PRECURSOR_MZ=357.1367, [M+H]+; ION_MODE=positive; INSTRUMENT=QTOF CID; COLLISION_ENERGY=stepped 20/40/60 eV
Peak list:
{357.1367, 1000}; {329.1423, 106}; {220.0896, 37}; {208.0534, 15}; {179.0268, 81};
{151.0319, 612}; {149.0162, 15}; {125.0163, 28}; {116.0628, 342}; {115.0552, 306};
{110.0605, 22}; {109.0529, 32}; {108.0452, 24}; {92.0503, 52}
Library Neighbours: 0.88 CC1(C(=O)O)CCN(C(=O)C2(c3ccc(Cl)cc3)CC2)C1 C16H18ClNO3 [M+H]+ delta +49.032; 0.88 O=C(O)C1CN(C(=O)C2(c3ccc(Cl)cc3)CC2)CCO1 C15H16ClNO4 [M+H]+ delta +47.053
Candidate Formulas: C20H21ClN2O2 (+0.8 ppm), C12H25ClN4O4S (+2.6 ppm), C16H16F4N4O (+9.5 ppm); 79 CHNOPSFCl formulas within 10 ppm
Formula: C20H21ClN2O2
Precursor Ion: C20H22ClN2O2+
Fragments: 329.1423 C19H22ClN2O+, 179.0268 C10H8ClO+, 151.0319 C9H8Cl+, 116.0628 C9H8+, 115.0552 C9H7+
Smiles: O=C(N1CCC(OCc2ccncc2)C1)C1(c2ccc(Cl)cc2)CC1
